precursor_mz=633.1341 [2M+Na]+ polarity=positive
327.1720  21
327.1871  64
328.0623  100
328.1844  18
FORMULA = C15H15NO4S
FRAGMENTS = 328.0623 C15H15NNaO4S+
INSTRUMENT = Bruker timsTOF Pro 2
COLLISION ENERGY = 40 eV
CCS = 238.1
